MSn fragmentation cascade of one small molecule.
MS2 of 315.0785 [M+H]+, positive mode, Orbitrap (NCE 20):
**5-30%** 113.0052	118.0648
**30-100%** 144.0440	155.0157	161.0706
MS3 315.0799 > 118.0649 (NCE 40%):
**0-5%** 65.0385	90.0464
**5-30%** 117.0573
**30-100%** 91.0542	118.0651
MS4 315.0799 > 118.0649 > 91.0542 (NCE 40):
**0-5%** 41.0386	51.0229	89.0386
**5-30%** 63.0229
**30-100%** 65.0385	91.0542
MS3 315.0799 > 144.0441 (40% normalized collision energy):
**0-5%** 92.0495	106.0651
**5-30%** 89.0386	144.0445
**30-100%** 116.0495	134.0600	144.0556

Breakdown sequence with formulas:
C16H15N2O3S+ -(C8H7NO3S)-> C8H8N+ -(CHN)-> C7H7+
C16H15N2O3S+ -(C7H9NO2S)-> C9H6NO+
1. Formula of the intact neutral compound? C16H14N2O3S
2. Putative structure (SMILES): O=C(O)CC(NC(=O)c1ccc2cc[nH]c2c1)c1cccs1
